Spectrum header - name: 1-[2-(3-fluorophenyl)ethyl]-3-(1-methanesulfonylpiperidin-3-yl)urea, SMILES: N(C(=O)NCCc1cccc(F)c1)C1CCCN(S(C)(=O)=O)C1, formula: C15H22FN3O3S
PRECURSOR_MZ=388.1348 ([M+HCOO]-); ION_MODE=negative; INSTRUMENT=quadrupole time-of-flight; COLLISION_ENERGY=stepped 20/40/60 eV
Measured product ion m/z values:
# Abundant [over 30%]
220.076
# Less abundant [5 to 30%]
177.070,342.129,388.135
# Low abundance [up to 5%]
78.985
